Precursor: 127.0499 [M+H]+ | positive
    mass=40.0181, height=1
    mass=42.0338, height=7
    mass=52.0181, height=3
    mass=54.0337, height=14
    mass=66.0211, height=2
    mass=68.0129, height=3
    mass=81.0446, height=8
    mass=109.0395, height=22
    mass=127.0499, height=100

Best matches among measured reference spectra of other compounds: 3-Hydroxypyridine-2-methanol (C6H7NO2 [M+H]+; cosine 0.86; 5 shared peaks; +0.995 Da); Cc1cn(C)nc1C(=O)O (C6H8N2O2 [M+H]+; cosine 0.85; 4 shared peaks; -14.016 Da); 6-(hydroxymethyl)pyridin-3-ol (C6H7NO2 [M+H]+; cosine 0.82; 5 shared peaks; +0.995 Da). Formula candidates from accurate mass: C5H6N2O2 (-2.4 ppm). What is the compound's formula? C5H6N2O2. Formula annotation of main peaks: 109.0395 C5H5N2O+, 81.0446 C4H5N2+. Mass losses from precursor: H2O (water) to 109.0395, CH2O2 (formic acid (or H2O + CO)) to 81.0446. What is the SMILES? Cn1cnc(C(=O)O)c1. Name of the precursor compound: 1-Methyl-1H-imidazole-4-carboxylic acid. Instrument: Orbitrap ID-X, MSn scans merged into one pseudo-MS2. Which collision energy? NCE 15/20/40/60 merged.
